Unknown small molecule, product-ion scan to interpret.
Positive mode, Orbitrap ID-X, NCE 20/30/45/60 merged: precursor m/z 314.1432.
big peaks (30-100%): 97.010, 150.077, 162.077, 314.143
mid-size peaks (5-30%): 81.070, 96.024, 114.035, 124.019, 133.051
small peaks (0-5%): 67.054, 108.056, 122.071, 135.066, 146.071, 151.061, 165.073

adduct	[M+H]+
neutral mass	313.1361
precursor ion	C16H20N5S+
fragments	162.077 C7H8N5+, 150.077 C6H8N5+, 135.066 C6H7N4+, 133.051 C6H5N4+, 97.010 C5H5S+, 81.070 C6H9+, 67.054 C5H7+
formula	C16H19N5S
rdbe	10
groups	thiophene; imidazole; pyrimidine
smiles	Cn1cnc2c(NCC3(c4ccsc4)CCCC3)ncnc21
